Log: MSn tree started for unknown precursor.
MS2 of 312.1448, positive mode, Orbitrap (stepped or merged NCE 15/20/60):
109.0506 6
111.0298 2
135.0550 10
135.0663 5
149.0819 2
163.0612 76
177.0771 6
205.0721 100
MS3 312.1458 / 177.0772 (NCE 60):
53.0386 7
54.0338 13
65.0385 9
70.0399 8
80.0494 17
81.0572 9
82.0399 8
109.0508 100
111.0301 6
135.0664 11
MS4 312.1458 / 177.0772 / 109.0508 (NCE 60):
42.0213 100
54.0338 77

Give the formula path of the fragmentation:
C16H18N5O2+, minus C8H9NO gives C8H9N4O+, minus C4H4O gives C4H5N4+
{"adduct": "[M+H]+", "formula": "C16H17N5O2", "smiles": "Cc1ccc(NC(=O)CCc2c(C)nc3nc[nH]n3c2=O)cc1"}
